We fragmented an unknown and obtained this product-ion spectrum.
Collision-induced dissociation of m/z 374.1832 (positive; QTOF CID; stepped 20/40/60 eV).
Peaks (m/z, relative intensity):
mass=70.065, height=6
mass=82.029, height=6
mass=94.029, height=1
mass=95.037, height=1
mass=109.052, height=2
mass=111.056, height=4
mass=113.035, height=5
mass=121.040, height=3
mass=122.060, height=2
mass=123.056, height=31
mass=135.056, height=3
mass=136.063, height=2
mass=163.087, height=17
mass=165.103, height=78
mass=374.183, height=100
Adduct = [M+H]+
Formula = C18H23N5O4
Smiles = O=C1CN(CC(=O)N2CCC(Oc3cccnc3N3CCCC3)C2)C(=O)N1
